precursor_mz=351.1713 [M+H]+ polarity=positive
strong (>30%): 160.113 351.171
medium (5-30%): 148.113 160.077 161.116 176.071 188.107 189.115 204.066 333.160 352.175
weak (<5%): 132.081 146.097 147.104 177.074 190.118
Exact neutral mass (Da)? 350.1630
What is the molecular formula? C21H22N2O3
For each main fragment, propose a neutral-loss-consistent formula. 188.107 C12H14NO+, 176.071 C10H10NO2+, 160.113 C11H14N+
2D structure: CC1CCc2ccccc2N1C(=O)COc1ccc2c(c1)NC(=O)CC2
MS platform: Bruker timsTOF Pro 2
CE: 20 eV
CCS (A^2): 191.9
